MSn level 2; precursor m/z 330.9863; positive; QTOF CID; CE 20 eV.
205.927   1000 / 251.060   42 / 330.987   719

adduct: [M+H]+
formula: C10H11BrN4O2S
smiles: COc1nsc(CNc2nnc(C3CC3)o2)c1Br
